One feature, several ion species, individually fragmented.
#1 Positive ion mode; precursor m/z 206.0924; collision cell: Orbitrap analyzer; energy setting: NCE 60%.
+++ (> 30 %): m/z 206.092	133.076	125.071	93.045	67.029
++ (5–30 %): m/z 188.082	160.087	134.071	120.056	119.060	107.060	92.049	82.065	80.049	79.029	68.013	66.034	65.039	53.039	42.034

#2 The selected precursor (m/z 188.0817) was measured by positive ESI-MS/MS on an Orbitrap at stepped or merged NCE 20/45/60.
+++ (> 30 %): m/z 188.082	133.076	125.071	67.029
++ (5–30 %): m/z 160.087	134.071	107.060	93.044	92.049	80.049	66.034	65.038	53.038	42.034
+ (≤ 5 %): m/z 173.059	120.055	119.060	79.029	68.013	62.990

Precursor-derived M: 205.0851 from 206.0924 as [M+H]+, 205.0850 from 188.0817 as [M+H-H2O]+.
FORMULA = C10H11N3O2
FRAGMENTS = from the [M+H-H2O]+ precursor, 160.087 C9H10N3+; 134.071 C7H8N3+
SMILES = c1(C)cc(C)nc2c(C(=O)O)c(C)nn12
